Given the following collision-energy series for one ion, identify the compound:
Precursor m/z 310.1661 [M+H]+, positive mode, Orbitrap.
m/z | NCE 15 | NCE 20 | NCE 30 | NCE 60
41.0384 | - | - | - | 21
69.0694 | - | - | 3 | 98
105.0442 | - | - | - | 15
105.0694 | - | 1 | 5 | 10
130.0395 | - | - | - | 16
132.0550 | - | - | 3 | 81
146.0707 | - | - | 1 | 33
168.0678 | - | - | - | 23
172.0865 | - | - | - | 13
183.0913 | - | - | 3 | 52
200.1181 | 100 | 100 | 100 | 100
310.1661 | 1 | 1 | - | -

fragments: 200.1181 C12H14N3+; 183.0913 C12H11N2+; 172.0865 C10H10N3+; 168.0678 C11H8N2+; 146.0707 C8H8N3+; 132.0550 C7H6N3+; 130.0395 C7H4N3+; 105.0442 C6H5N2+
formula: C17H19N5O
smiles: Cc1ccc(OCC2CCN(c3ncccc3C#N)CC2)nn1
